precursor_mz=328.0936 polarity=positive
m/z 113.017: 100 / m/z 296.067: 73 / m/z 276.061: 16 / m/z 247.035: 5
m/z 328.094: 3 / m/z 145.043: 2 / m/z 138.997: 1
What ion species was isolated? [M+H]+
Neutral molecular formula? C14H15F2N3O2S
Which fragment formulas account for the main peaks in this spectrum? 296.067 C13H12F2N3OS+
2D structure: COCc1csc(NC(=O)NCCc2ccc(F)c(F)c2)n1
Instrument: Bruker timsTOF Pro 2
Collision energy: 20 eV
Collision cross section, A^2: 168.4
